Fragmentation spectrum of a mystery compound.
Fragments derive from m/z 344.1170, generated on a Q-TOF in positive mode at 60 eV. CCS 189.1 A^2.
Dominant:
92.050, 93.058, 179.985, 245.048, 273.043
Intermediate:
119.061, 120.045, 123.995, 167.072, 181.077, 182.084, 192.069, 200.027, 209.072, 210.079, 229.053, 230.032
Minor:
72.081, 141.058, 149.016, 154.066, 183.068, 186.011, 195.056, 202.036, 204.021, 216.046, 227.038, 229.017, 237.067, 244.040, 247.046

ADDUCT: [M+H]+
FORMULA: C18H18ClN3O2
GROUPS: amide, benzene ring, pyridine, pyrrolidine, aryl chloride
SMILES: Cc1cc(C(=O)Nc2cc(Cl)ccc2C(=O)N2CCCC2)ccn1
